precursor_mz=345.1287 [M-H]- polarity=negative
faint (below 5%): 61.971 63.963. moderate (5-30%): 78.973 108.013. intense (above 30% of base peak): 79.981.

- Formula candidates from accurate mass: C18H22N2O3S (+2.5 ppm), C15H26N2O3S2 (-7.2 ppm), C14H26Cl2F2N2O (-8.8 ppm); 79 CHNOPSFCl formulas within 10 ppm
- Anyone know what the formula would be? C18H22N2O3S
- Main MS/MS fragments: 108.013 C2H6NO2S-, 79.981 H2NO2S-, 78.973 HNO2S-
- SMILES: CC(C(=O)NC(CCc1ccccc1)c1ccccc1)S(N)(=O)=O
- Which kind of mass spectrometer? Bruker timsTOF Pro 2
- CE: 40 eV
- Collision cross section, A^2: 185.1
